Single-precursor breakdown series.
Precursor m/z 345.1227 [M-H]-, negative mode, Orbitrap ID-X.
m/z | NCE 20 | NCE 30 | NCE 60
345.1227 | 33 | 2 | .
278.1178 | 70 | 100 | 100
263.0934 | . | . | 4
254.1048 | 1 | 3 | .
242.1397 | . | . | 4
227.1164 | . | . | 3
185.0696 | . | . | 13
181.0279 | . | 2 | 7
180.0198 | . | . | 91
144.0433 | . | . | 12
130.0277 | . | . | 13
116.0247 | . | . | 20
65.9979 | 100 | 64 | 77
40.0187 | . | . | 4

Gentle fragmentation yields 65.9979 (C3NO-) as the main ion, while stronger fragmentation makes 278.1178 (C13H17ClN5-) the main ion.
FRAGMENTS	278.1178 C13H17ClN5-; 185.0696 C9H7N5-; 144.0433 C7H4N4-; 130.0277 C6H2N4-; 116.0247 C6H2N3-; 65.9979 C3NO-
FORMULA	C16H19ClN6O
SMILES	CC1CCN(C(=O)CC#N)CC1N(C)c1nc(Cl)nc2[nH]ccc12
